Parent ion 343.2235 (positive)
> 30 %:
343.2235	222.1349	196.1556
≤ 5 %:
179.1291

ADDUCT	[M+H]+
NEUTRAL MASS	342.2168
FORMULA	C18H26N6O
FRAGMENTS	222.1349 C10H16N5O+, 196.1556 C9H18N5+
GROUPS	urea; benzene ring; pyrimidine
SMILES	Cc1cc(N(C)C)nc(NCCNC(=O)Nc2ccc(C)c(C)c2)n1
INSTRUMENT	Orbitrap ID-X
COLLISION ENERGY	NCE 20%
